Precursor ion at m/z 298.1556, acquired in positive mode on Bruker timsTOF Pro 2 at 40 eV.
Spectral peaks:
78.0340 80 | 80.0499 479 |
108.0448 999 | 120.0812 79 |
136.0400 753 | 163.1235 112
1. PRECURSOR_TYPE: [M+H]+
2. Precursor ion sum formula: C17H20N3O2+
3. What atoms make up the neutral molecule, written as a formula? C17H19N3O2
4. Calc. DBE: 10
5. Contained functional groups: amide, aniline nitrogen, benzene ring, pyridine, piperazine
6. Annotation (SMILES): O=C(Cn1ccccc1=O)N1CCN(c2ccccc2)CC1
